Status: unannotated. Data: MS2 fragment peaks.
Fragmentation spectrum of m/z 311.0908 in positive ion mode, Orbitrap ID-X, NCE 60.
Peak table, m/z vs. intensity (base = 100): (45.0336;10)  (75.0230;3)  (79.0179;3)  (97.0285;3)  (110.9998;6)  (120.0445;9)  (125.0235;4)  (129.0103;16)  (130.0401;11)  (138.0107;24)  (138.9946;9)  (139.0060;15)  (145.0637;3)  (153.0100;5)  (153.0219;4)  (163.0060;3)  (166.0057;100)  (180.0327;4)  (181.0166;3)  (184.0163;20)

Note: [M+H]+ assumed; M = 311.0908 - 1.0073 = 310.0835 Da.
Taking C13H15ClN4O3 from the 33 candidates at 5 ppm (+0.8 ppm error, RDBE 8).
How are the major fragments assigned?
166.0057 C8H5ClNO+, loss of C5H11N3O2
153.0219 C7H6ClN2+, loss of C6H10N2O3
153.0100 C8H6ClO+, loss of C5H10N4O2
139.0060 C6H4ClN2+, loss of C7H12N2O3
138.9946 C7H4ClO+, loss of C6H12N4O2
138.0107 C7H5ClN+, loss of C6H11N3O3
120.0445 C7H6NO+, loss of C6H10ClN3O2
110.9998 C6H4Cl+, loss of C7H12N4O3
45.0336 C2H5O+, loss of C11H11ClN4O2
Compound: COCCc1nc(CNc2ccc(Cl)cc2C(N)=O)no1; Formula: C13H15ClN4O3
